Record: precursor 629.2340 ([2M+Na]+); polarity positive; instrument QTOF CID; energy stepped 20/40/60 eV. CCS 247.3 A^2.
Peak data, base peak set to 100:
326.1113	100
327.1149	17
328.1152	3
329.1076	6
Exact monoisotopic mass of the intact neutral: 303.1219. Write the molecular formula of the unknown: C15H17N3O4. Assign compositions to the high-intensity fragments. 326.1113 C15H17N3NaO4+. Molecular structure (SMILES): CC1CN(C(=O)Cn2c(-c3ccccc3)noc2=O)CCO1.
